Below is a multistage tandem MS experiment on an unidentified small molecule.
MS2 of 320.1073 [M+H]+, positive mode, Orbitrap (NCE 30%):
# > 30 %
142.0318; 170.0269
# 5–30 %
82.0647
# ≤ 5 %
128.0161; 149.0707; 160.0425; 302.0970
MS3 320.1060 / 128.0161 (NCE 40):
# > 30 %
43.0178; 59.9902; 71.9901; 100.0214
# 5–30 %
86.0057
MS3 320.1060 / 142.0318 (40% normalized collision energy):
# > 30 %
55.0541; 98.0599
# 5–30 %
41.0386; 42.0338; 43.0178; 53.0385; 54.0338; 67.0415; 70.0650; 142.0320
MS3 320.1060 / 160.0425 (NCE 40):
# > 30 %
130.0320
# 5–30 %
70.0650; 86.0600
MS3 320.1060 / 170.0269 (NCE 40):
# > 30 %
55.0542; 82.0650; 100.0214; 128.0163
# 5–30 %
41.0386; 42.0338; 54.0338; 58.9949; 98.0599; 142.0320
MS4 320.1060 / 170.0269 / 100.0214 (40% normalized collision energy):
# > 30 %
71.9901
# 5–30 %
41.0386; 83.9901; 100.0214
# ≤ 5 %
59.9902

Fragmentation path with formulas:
C15H18N3O3S+, minus C10H12N2O2 gives C5H6NOS+
C15H18N3O3S+, minus C9H10N2O2 gives C6H8NOS+
C15H18N3O3S+, minus C8H10N2O gives C7H8NO2S+, minus C3H2O2 gives C4H6NS+
{"formula": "C15H17N3O3S", "smiles": "CC(=O)Nc1ccc(NC(=O)CSc2nc(C)c(C)o2)cc1"}
